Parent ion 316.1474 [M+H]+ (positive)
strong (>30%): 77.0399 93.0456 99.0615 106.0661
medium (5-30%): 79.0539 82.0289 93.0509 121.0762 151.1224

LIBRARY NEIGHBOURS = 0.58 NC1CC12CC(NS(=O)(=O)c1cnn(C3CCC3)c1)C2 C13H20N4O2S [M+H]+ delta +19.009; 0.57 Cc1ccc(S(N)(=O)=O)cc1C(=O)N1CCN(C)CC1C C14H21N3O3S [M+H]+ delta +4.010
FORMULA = C14H19F2N3O3
SMILES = Cc1noc(COC2CN(C(=O)C3CCCC(F)(F)C3)C2)n1
INSTRUMENT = Bruker timsTOF Pro 2
COLLISION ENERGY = 60 eV
CCS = 166.3
